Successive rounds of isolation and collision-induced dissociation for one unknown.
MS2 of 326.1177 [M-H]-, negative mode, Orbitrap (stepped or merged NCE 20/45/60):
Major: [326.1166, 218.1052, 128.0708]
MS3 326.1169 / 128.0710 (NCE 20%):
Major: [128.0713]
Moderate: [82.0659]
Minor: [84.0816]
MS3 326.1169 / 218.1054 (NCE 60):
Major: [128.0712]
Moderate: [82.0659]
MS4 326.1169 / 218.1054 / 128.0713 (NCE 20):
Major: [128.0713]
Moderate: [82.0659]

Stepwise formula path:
C14H20N3O4S-, minus C8H10N2O2S gives C6H10NO2-
C14H20N3O4S-, minus C2H6NO2S gives C12H14N2O2-, minus C6H4N gives C6H10NO2-
Elemental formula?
C14H21N3O4S
Proposed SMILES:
CN(C)S(=O)(=O)Nc1cccc(OC(=O)N2CCCCC2)c1
Common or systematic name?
3-((Dimethylsulfamoyl)amino)phenyl piperidine-1-carboxylate
